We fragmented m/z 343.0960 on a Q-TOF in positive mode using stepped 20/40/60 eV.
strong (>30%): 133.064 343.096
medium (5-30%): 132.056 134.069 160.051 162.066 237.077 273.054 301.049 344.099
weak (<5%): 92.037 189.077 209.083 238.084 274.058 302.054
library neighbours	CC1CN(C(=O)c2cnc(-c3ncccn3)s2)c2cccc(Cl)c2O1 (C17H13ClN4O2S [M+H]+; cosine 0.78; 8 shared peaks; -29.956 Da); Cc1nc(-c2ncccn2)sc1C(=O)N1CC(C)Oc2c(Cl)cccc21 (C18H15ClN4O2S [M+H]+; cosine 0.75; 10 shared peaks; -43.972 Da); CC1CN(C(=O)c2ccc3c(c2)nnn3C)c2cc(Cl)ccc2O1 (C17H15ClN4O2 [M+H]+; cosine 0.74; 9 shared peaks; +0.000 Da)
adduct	[M+H]+
neutral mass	342.0884
candidate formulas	C17H15ClN4O2 (+1.1 ppm), C12H18ClF3N4S (-1.6 ppm), C15H20ClN2O3P (-3.8 ppm), C10H20ClN4O5P (+8.0 ppm); 102 CHNOPSFCl formulas within 10 ppm
formula	C17H15ClN4O2
fragments	301.049 C14H10ClN4O2+; 273.054 C13H10ClN4O+; 237.077 C13H9N4O+; 189.077 C9H9N4O+; 162.066 C8H8N3O+; 133.064 C9H9O+; 132.056 C7H6N3+
smiles	Cc1nc2cc(C(=O)N3CC(C)Oc4ccc(Cl)cc43)cnc2[nH]1
